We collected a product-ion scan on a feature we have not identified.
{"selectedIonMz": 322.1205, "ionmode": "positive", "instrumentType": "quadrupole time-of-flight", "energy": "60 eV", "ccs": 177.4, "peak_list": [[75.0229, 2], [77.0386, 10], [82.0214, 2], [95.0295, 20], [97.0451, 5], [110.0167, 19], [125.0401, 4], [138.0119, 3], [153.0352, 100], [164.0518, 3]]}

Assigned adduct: [M+H]+. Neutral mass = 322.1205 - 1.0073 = 321.1132 Da.
Filtering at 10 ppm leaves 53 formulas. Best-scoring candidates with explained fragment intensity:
C12H17F2N3O5 -1.3 ppm, 100%
C15H16FN3O4 +2.3 ppm, 100%
C13H13F2N7O -5.4 ppm, 100%
Fragment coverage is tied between C15H16FN3O4 and C12H17F2N3O5; the assignment is C15H16FN3O4 (+2.3 ppm, RDBE 9).
Can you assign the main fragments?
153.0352 C8H6FO2+, loss of C7H11N3O2
125.0401 C7H6FO+, loss of C8H11N3O3
97.0451 C6H6F+, loss of C9H11N3O4
95.0295 C6H4F+, loss of C9H13N3O4
77.0386 C6H5+, loss of C9H12FN3O4; phenyl
Cleavage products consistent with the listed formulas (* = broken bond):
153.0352 *C(=O)c1ccc(OC)cc1F
125.0401 *c1ccc(OC)cc1F
97.0451 *c1ccc(*)c(F)c1
95.0295 *c1ccc(*)c(F)c1
Identified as COc1ccc(C(=O)Nc2cnn(C(C)(C)C(=O)O)c2)c(F)c1 (molecular formula C15H16FN3O4).
